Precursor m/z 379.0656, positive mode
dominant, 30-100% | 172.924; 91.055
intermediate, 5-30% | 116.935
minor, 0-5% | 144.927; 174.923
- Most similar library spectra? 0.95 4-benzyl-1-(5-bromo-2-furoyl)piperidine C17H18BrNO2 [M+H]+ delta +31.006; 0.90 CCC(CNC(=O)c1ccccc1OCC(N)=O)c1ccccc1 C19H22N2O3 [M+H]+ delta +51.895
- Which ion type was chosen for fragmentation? [M+H]+
- What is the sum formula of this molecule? C17H19BrN2O3
- Annotated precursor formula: C17H20BrN2O3+
- Write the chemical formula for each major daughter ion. 172.924 C5H2BrO2+; 116.935 C3H2Br+; 91.055 C7H7+
- Predicted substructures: amide, benzene ring, furan, aryl bromide
- Top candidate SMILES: CCC(CNC(=O)CNC(=O)c1ccc(Br)o1)c1ccccc1
- Instrument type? Bruker timsTOF Pro 2
- Energy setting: 60 eV
- Collision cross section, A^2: 259.2
